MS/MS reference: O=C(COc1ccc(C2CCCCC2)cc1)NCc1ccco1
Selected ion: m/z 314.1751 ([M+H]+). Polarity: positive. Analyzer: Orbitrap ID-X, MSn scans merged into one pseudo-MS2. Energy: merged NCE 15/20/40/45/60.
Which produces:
51.0229 131
53.0384 139
58.0287 60
65.0385 82
77.0385 217
79.0541 294
81.0332 966
91.0541 321
95.0491 168
107.0490 674
118.0649 95
119.0490 73
135.0439 57
146.0599 171
146.0962 124
164.0705 999
172.1119 80
190.1225 98
314.1751 202
